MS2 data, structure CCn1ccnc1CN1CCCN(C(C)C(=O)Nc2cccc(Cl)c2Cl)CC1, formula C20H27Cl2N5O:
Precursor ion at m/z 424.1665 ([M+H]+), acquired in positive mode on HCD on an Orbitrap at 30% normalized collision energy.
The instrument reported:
m/z (Th)	Relative	assignment
424.167	0.07	C20H28Cl2N5O+
328.098	0.33	C15H20Cl2N3O+
259.040	0.03	C11H13Cl2N2O+
254.013	0.11	C12H10Cl2NO+
235.192	0.08	C13H23N4+
139.123	0.06	C8H15N2+
112.099	0.13	C6H12N2+
109.076	1.00	C6H9N2+
99.091	0.02	C5H11N2+
96.081	0.04	C6H10N+
84.080	0.02	C5H10N+
70.065	0.02	C4H8N+
